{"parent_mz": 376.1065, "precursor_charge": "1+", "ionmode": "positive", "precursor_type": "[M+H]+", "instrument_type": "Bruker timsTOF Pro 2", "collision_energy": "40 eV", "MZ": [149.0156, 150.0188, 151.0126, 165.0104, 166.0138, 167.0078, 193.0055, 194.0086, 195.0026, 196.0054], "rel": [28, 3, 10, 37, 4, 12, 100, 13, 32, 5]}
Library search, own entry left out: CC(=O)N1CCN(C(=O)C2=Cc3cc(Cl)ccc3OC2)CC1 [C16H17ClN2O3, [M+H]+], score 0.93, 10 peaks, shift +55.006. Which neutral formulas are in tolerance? C18H18ClN3O4 (+1.7 ppm), C14H16F3N5O2S (+4.1 ppm), C7H19ClF4N7O2P (+7.9 ppm); 125 CHNOPSFCl formulas within 10 ppm. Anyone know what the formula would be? C18H18ClN3O4. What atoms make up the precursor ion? C18H19ClN3O4+. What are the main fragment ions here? 193.0055 C10H6ClO2+, 165.0104 C9H6ClO+, 149.0156 C9H6Cl+. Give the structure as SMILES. C1(OC)CC(c2nnc(C)o2)N(C(=O)C2=Cc3cc(Cl)ccc3OC2)C1.
